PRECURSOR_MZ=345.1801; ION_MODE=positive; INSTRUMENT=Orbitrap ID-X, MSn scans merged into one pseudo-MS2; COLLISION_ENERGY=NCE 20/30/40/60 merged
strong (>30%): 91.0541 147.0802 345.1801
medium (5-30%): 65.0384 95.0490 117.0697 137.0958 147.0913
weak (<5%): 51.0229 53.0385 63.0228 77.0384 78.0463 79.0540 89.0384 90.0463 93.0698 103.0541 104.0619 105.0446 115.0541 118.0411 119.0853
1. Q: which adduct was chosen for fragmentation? [M+H]+
2. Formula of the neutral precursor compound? C19H24N2O4
3. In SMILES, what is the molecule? CCCc1ccc(C(=O)N2CCC(N3C(=O)COCC3=O)CC2)cc1
